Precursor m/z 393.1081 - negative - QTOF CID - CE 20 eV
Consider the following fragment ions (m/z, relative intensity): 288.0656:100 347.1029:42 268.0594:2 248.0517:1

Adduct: [M+HCOO]-
Formula: C15H16F4N2O3
Rdbe: 7
Smiles: NC(=O)CC1(O)CCCN(C(=O)c2cc(F)cc(C(F)(F)F)c2)C1
